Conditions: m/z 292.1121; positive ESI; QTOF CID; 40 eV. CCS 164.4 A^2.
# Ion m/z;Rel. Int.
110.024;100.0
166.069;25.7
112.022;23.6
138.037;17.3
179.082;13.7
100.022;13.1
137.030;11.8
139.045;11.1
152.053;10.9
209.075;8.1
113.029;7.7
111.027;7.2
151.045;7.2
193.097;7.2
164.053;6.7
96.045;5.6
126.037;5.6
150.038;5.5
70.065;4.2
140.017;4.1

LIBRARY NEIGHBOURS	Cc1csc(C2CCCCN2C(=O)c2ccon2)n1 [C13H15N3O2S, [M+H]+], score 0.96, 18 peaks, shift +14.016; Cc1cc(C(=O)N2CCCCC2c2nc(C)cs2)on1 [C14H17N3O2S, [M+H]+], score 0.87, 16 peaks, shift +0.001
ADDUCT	[M+H]+
NEUTRAL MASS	291.1041
CANDIDATE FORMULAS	C11H18FN3O3S (-1.6 ppm), C14H17N3O2S (+2.3 ppm), C11H15F6NO (-3.3 ppm), C13H19ClFNO3 (+3.7 ppm), C8H20Cl2FN5O (+6.6 ppm); 35 CHNOPSFCl formulas within 10 ppm
FORMULA	C14H17N3O2S
FRAGMENTS	179.082 C9H11N2O2+; 166.069 C9H12NS+; 138.037 C7H8NS+; 112.022 C5H6NS+; 110.024 C5H4NO2+
RDBE	8
SMILES	Cc1csc(C2CCCCN2C(=O)c2cc(C)on2)n1
